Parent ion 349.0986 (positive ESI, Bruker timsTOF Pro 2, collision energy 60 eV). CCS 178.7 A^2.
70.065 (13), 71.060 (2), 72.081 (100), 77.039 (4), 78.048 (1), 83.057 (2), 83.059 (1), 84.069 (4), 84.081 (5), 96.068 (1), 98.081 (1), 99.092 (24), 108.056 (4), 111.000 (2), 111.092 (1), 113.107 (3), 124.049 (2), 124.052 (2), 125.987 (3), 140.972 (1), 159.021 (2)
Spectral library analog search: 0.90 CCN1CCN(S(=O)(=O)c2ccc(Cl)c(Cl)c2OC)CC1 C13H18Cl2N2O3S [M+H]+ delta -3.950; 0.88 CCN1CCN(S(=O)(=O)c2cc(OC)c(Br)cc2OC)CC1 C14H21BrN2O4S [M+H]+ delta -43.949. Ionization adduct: [M+H]+. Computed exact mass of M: 348.0911. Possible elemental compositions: C14H21ClN2O4S (+0.8 ppm), C11H23F2N2O2PS2 (+1.9 ppm), C18H18FO4P (-3.9 ppm), C23H12N2O2 (+4.2 ppm), C10H21ClN2O9 (-6.4 ppm); 110 CHNOPSFCl formulas within 10 ppm. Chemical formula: C14H21ClN2O4S. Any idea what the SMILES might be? CCN1CCN(S(=O)(=O)c2cc(OC)c(Cl)cc2OC)CC1.
